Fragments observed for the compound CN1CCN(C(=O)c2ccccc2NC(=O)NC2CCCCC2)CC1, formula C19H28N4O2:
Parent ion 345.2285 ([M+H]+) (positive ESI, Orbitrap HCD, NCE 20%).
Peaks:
# Ion m/z | abundance | ion
101.1069 | 10 | C5H13N2+
120.0441 | 15 | C7H6NO+
220.1442 | 100 | C12H18N3O+
245.1284 | 5 | C14H17N2O2+
246.1237 | 22 | C13H16N3O2+
